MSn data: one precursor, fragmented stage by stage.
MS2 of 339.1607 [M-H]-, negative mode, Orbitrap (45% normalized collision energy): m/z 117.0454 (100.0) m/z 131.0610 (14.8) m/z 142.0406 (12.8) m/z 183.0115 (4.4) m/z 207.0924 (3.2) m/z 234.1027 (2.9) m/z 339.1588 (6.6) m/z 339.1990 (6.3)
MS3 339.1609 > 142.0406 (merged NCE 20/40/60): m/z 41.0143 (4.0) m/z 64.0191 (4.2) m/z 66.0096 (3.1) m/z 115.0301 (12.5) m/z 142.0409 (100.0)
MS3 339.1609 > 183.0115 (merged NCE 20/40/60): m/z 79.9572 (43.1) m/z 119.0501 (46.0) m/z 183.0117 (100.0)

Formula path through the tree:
C22H19N4- -(C14H15N)-> C8H4N3-
{"formula": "C22H20N4", "class": "Diazanaphthalenes / Benzodiazines", "smiles": "c1ccc(CNc2nc(NCc3ccccc3)c3ccccc3n2)cc1", "name": "DBeQ"}
